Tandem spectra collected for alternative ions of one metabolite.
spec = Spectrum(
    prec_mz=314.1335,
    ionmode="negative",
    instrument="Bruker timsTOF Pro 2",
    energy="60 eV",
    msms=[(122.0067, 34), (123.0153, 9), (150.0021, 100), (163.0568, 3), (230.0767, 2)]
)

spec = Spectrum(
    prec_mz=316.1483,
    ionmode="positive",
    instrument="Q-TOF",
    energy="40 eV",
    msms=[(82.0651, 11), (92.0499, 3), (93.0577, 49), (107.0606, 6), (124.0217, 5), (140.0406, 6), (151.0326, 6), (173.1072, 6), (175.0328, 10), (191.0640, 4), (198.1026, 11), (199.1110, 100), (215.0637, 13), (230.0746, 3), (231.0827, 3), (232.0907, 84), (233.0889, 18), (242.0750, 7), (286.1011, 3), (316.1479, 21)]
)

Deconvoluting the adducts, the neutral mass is 315.1408 from 314.1335 as [M-H]-, 315.1410 from 316.1483 as [M+H]+.
- Predicted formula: C17H21N3OS
- Fragment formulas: from the [M+H]+ precursor, 242.0750 C13H12N3S+, 232.0907 C12H14N3S+, 215.0637 C12H11N2S+, 93.0577 C6H7N+, 82.0651 C5H8N+
- Putative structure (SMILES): CCC(C)C(=O)Nc1ccc(Sc2nc(C)cc(C)n2)cc1
- Assigned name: N-{4-[(4,6-dimethylpyrimidin-2-yl)sulfanyl]phenyl}-2-methylbutanamide
